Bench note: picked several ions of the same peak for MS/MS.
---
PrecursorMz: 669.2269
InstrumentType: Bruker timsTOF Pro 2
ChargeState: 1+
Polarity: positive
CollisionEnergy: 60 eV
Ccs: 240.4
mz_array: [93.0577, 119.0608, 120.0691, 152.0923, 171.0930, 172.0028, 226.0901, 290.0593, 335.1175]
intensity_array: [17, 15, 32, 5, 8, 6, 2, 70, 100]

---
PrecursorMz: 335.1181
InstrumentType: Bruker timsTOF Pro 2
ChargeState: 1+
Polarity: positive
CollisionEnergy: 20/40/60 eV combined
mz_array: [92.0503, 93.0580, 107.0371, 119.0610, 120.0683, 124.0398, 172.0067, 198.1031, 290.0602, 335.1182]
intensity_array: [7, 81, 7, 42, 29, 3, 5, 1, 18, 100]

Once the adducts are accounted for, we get 334.1098 from 669.2269 as [2M+H]+; 334.1108 from 335.1181 as [M+H]+.
{"formula": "C15H18N4O3S", "fragments": "from the [2M+H]+ precursor, 335.1175 C15H19N4O3S+; 290.0593 C13H12N3O3S+; 120.0691 C7H8N2+; 119.0608 C7H7N2+; 93.0577 C6H7N+", "smiles": "CN(C)C(=O)c1cc(S(=O)(=O)N2CCc3ccncc32)cn1C"}
